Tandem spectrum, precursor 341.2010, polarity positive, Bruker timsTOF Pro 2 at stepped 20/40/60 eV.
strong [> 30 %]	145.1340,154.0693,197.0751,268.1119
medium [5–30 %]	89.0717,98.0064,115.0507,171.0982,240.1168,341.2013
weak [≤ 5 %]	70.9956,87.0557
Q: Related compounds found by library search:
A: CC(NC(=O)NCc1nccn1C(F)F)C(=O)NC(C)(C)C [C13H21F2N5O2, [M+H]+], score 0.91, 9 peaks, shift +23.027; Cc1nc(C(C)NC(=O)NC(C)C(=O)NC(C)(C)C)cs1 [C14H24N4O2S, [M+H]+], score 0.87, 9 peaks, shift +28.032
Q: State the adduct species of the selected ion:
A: [M+H]+
Q: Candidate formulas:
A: C9H28N10S2 (-0.8 ppm), C16H28N4O2S (+1.3 ppm), C15H32O6S (+5.2 ppm), C20H30ClFO (-9.4 ppm); 33 CHNOPSFCl formulas within 10 ppm
Q: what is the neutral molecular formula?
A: C16H28N4O2S
Q: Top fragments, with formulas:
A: 268.1119 C12H18N3O2S+; 240.1168 C11H18N3OS+; 197.0751 C9H13N2OS+; 154.0693 C8H12NS+; 145.1340 C7H17N2O+; 115.0507 C4H7N2O2+; 98.0064 C4H4NS+; 89.0717 C3H9N2O+
Q: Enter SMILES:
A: CC(NC(=O)NCc1csc(C(C)(C)C)n1)C(=O)NC(C)(C)C
